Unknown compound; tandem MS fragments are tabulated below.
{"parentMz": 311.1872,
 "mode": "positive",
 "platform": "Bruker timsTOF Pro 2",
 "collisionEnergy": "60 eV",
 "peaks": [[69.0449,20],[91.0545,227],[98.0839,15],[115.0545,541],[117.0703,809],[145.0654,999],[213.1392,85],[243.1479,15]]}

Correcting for [M+H]+, the parent compound comes out at 311.1872 - 1.0073 = 310.1799 Da.
Elemental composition C18H22N4O (+1.8 ppm, RDBE 10), picked from 24 formulas within 10 ppm.
How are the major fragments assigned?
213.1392 C14H17N2+, loss of C4H6N2O
145.0654 C10H9O+, loss of C8H14N4
117.0703 C9H9+, loss of C9H14N4O
115.0545 C9H7+, loss of C9H16N4O
91.0545 C7H7+, loss of C11H16N4O; benzyl/tropylium
Identification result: 4-(2,3-dihydro-1H-indene-5-carbonyl)-2-(1H-imidazol-2-yl)-1-methylpiperazine (C18H22N4O) with SMILES CN1CCN(C(=O)c2ccc3c(c2)CCC3)CC1c1ncc[nH]1.
